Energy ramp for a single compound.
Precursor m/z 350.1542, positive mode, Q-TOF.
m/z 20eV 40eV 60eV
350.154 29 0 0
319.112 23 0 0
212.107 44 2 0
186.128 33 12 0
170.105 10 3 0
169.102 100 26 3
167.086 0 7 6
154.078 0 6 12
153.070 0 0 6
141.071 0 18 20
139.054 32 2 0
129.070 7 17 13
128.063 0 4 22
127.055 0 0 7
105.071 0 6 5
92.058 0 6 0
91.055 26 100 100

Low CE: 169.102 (C13H13+) most intense. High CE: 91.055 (C7H7+) most intense.
Q: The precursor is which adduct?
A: [M+H]+
Q: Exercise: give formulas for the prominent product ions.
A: 319.112 C16H19N2O3S+; 212.107 C14H14NO+; 186.128 C13H16N+; 169.102 C13H13+; 154.078 C12H10+; 141.071 C11H9+; 139.054 C11H7+; 129.070 C10H9+
Q: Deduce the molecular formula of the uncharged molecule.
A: C17H23N3O3S
Q: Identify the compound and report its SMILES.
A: CNS(=O)(=O)CCNC(=O)N1C2C=C(c3ccccc3)CC1CC2
